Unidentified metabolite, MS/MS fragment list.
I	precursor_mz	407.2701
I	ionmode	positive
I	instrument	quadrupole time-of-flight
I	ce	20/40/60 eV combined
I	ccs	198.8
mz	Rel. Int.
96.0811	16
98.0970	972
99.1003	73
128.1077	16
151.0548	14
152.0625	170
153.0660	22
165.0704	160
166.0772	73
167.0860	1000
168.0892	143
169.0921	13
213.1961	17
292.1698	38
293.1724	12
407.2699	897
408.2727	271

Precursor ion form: [M+H]+
Monoisotopic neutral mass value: 406.2620
Label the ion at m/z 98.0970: C6H12N+
What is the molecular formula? C26H34N2O2
Q: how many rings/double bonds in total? 11
Functional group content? amide; tertiary amine; benzene ring; piperidine; morpholine
Can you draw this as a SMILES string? CC1CN(CC2CCN(C(=O)C(c3ccccc3)c3ccccc3)CC2)CC(C)O1
